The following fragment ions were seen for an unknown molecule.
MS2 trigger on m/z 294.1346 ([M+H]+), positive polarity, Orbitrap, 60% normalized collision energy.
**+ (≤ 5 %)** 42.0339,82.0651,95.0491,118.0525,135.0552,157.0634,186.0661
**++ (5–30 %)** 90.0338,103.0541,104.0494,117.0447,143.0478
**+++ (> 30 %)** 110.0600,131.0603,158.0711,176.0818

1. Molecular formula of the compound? C16H15N5O
2. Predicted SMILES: Cc1cc(NC(=O)c2cncc(-c3cnn(C)c3)c2)ccn1
